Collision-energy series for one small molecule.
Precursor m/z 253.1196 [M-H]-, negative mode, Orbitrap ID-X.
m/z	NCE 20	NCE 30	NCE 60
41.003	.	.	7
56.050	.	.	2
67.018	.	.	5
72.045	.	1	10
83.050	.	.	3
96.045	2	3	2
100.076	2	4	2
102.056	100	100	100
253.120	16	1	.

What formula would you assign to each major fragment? 102.056 C4H8NO2-; 72.045 C3H6NO-. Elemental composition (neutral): C12H18N2O4. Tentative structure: Cc1noc(C)c1CCC(=O)N(C)C(C)C(=O)O.
